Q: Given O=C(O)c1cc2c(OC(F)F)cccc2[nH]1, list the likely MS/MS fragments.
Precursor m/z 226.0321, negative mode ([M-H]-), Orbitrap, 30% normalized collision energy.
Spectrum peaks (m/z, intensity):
```
114.0344[100] C8H4N-
131.0371[3] C8H5NO-
132.0449[7] C8H6NO-
142.0292[74] C9H4NO-
162.0354[33] C9H5FNO-
182.0416[87] C9H6F2NO-
```
